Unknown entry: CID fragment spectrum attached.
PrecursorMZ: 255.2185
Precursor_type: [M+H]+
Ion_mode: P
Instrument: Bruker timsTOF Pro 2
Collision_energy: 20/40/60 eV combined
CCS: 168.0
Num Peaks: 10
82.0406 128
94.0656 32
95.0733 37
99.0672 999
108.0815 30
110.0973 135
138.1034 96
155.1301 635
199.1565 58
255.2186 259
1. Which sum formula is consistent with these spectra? C13H26N4O
2. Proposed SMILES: CCC(CC)(CO)NCc1cn(C(C)(C)C)nn1
